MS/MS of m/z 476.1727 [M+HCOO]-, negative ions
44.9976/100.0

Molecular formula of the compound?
C19H22F5N5O
Inferred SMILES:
CN(CC1CCN(C(=O)c2cn(C)nc2C(F)F)CC1)c1cc(C(F)(F)F)ccn1
MS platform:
Orbitrap ID-X
Energy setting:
NCE 60%
